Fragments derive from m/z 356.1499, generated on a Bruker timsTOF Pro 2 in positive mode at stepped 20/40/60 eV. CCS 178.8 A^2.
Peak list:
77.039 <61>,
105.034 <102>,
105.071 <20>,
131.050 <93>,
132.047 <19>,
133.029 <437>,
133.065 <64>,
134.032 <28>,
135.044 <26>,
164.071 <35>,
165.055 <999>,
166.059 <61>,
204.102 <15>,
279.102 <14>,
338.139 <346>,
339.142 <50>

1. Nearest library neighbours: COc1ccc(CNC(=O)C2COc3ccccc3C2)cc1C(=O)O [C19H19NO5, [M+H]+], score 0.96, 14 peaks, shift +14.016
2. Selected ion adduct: [M+H]+
3. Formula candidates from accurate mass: C14H27Cl2N3O3 (-0.9 ppm), C20H21NO5 (+1.8 ppm), C12H26ClN5O3S (-5.3 ppm); 64 CHNOPSFCl formulas within 10 ppm
4. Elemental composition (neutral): C20H21NO5
5. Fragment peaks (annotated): 338.139 C20H20NO4+; 165.055 C9H9O3+; 133.029 C8H5O2+; 131.050 C9H7O+; 105.034 C7H5O+
6. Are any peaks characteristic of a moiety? 135.044 = methylenedioxybenzyl or methoxybenzoyl, 105.034 = benzoyl, 77.039 = phenyl
7. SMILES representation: COc1ccc(CNC(=O)CC2CCOc3ccccc32)cc1C(=O)O
8. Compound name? 5-{[2-(3,4-dihydro-2H-1-benzopyran-4-yl)acetamido]methyl}-2-methoxybenzoic acid
